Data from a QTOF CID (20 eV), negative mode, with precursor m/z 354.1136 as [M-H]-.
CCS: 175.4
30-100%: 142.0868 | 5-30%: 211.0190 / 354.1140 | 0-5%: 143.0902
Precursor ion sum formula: C15H20N3O5S-
Exercise: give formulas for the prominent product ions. 211.0190 C8H7N2O3S-; 142.0868 C7H12NO2-
Interpret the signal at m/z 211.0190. C8H7N2O3S-
The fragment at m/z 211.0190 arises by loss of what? C7H13NO2
Anyone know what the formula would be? C15H21N3O5S
Predicted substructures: carboxylic acid, sulfone, urea, pyridine, piperidine
Elucidated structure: CC1CCN(C(=O)NCc2ncccc2S(C)(=O)=O)CC1C(=O)O
